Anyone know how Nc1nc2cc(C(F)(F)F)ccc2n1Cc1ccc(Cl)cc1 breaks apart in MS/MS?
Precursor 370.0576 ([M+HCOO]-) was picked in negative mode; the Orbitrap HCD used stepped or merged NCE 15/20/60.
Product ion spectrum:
(44.9978, 31); (179.0295, 50); (199.0356, 743); (324.0506, 1000) "C15H10ClF3N3-"
